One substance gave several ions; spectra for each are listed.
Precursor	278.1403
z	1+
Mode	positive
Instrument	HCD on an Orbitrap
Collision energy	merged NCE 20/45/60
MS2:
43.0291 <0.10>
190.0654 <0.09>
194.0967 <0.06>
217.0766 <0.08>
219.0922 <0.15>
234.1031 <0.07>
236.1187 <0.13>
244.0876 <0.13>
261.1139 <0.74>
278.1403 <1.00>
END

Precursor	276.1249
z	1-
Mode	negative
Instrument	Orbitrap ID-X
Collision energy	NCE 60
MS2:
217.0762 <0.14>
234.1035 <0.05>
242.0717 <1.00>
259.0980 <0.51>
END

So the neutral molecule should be 277.1330 from 278.1403 as [M+H]+; 277.1322 from 276.1249 as [M-H]-.
Formula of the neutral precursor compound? C16H15N5. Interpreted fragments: from the [M-H]- precursor, 259.0980 C16H11N4-; 242.0717 C16H8N3-; 234.1035 C15H12N3-; 217.0762 C15H9N2-. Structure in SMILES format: c12cc(C(=N)N)ccc1cc(-c1ccc(C(=N)N)cc1)[nH]2. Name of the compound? dapi.
